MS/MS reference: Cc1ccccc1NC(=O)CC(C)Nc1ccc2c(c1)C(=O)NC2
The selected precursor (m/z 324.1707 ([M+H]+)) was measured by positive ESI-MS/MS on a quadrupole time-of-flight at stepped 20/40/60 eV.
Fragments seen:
105.071 6
108.082 4
118.066 3
132.045 3
132.082 13
146.061 7
150.092 10
175.087 100
Ion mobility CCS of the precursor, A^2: 185.0
